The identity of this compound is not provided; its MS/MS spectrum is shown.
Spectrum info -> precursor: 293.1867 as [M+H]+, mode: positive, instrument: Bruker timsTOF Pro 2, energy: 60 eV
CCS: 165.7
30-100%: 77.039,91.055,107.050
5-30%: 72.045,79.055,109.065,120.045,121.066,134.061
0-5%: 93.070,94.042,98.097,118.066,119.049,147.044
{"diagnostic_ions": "91.055 = benzyl/tropylium; 77.039 = phenyl", "formula": "C16H24N2O3", "groups": "amide; alcohol; tertiary amine; benzene ring", "smiles": "CNC(=O)COc1ccccc1CN(C)C1CCCC1O"}
